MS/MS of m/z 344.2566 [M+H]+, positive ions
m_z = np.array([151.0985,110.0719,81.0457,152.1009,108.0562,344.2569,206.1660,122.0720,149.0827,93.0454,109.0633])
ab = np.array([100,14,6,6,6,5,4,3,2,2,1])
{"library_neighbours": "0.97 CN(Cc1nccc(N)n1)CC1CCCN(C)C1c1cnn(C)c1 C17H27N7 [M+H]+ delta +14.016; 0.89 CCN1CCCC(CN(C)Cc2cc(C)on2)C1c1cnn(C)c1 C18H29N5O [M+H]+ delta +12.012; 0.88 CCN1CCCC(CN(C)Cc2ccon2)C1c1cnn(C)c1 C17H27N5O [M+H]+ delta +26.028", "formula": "C18H29N7", "fragments": "206.1660 C12H20N3+; 151.0985 C7H11N4+; 122.0720 C6H8N3+; 110.0719 C5H8N3+; 108.0562 C5H6N3+; 81.0457 C4H5N2+", "name": "2-[({[(2R,3S)-1-ethyl-2-(1-methyl-1H-pyrazol-4-yl)piperidin-3-yl]methyl}(methyl)amino)methyl]pyrimidin-4-amine", "smiles": "CCN1CCCC(CN(C)Cc2nccc(N)n2)C1c1cnn(C)c1", "instrument": "Bruker timsTOF Pro 2", "collision_energy": "20/40/60 eV combined", "ccs": "181.5"}
